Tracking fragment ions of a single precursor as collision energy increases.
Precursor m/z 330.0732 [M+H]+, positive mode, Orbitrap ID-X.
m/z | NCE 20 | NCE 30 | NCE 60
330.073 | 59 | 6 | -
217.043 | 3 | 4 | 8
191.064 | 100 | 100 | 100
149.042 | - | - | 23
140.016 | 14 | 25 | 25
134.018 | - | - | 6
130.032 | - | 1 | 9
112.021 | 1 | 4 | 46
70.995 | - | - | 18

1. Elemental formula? C16H15N3OS2
2. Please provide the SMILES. c1(NC(=O)Cc2csc(C)n2)nc(-c2ccccc2)c(C)s1
3. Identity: 2-(2-METHYL-1,3-THIAZOL-4-YL)-N-(5-METHYL-4-PHENYL-1,3-THIAZOL-2-YL)ACETAMIDE
